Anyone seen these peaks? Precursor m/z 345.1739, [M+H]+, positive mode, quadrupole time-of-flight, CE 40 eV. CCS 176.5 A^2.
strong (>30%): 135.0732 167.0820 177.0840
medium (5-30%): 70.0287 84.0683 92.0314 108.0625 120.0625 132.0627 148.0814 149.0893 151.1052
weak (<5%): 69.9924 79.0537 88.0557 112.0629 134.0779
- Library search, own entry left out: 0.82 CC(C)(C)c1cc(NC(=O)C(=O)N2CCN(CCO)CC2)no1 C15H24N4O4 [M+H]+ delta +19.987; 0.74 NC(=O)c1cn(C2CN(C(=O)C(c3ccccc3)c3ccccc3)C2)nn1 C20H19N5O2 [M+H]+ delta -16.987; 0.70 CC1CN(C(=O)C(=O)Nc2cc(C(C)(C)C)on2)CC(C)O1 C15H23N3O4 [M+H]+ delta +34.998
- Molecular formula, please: C15H22F2N4O3
- Precursor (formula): C15H23F2N4O3+
- Top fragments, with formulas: 177.0840 C7H11F2N2O+; 167.0820 C8H11N2O2+; 151.1052 C6H13F2N2+; 149.0893 C6H11F2N2+; 148.0814 C6H10F2N2+; 135.0732 C5H9F2N2+; 120.0625 C5H8F2N+; 108.0625 C4H8F2N+
- Resolved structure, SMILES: CC(C)(C)c1cc(NC(=O)C(=O)N2CCN(CC(F)F)CC2)no1
